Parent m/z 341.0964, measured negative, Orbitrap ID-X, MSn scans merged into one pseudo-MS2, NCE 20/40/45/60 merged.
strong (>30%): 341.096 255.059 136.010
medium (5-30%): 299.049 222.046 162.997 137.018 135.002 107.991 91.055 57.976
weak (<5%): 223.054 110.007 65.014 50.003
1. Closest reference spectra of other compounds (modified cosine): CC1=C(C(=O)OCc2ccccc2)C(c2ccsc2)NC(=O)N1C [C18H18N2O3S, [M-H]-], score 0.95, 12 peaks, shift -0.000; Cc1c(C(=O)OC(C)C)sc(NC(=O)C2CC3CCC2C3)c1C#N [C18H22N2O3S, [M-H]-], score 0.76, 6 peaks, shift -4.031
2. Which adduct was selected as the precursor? [M-H]-
3. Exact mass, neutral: 342.1038
4. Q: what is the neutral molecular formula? C18H18N2O3S
5. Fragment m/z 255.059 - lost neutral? C4H6O2
6. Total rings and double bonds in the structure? 11
7. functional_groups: ester; amide; nitrile; benzene ring; thiophene
8. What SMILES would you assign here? Cc1c(C(=O)OC(C)C)sc(NC(=O)Cc2ccccc2)c1C#N
